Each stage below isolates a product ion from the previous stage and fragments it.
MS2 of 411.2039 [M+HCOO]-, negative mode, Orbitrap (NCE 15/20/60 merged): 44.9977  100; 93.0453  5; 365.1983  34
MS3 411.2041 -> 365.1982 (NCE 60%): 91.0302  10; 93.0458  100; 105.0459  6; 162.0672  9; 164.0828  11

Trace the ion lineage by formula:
C22H27N4O4- -(CH2O2)-> C21H25N4O2-
1. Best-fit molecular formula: C21H26N4O2
2. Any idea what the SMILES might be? CCNC(=O)c1ccc(NCc2cccc(C(=O)N3CCCCC3)c2)nc1
